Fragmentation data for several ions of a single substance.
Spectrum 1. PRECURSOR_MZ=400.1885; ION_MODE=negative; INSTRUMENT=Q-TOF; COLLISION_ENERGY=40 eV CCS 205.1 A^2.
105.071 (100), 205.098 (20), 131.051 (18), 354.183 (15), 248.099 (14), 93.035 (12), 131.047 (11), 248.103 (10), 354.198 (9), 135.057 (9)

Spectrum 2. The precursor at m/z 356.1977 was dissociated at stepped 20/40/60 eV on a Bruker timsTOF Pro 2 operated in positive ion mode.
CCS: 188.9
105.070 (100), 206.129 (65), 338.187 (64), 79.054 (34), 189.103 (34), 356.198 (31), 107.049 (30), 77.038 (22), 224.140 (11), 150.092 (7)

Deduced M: 355.1903 from 400.1885 as [M+HCOO]-; 355.1904 from 356.1977 as [M+H]+.
Q: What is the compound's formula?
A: C20H25N3O3
Q: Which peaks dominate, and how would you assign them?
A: from the [M+HCOO]- precursor, 354.183 C20H24N3O3-, 205.098 C11H13N2O2-, 131.051 C9H7O-, 105.071 C8H9-, 93.035 C6H5O-
Q: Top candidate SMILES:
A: C1(c2noc(C3CC(O)C(CNC(=O)Cc4ccccc4C)C3)n2)CC1
